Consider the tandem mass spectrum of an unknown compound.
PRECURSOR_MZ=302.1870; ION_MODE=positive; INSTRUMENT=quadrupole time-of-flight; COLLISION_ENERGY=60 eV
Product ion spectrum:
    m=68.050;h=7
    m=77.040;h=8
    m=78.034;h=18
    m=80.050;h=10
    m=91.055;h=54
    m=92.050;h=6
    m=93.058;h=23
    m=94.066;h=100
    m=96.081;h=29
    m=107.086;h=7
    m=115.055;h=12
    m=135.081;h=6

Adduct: [M+H]+
Fragments: 96.081 C6H10N+, 94.066 C6H8N+, 93.058 C6H7N+, 91.055 C7H7+, 78.034 C5H4N+
Formula: C17H23N3O2
Rdbe: 8
Smiles: COC1CC(c2ncc[nH]2)N(CCOc2cccc(C)c2)C1
